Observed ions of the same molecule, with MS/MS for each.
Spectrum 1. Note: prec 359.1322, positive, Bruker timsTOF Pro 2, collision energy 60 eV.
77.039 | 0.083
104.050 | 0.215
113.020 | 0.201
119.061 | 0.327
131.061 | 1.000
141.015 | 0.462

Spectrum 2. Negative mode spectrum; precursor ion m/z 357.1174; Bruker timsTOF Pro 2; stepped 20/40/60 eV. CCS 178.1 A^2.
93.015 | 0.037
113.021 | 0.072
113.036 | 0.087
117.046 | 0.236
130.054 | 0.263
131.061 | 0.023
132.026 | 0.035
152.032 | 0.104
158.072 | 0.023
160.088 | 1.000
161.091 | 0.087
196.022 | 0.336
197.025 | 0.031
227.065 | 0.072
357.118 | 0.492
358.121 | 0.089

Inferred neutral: 358.1249 from 359.1322 as [M+H]+; 358.1247 from 357.1174 as [M-H]-
1. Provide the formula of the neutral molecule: C18H16F2N4O2
2. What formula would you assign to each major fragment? from the [M+H]+ precursor, 141.015 C7H3F2O+; 119.061 C7H7N2+; 113.020 C6H3F2+; 77.039 C6H5+
3. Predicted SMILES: CN(Cc1nc2ccccc2[nH]1)C(=O)CNC(=O)c1cc(F)cc(F)c1
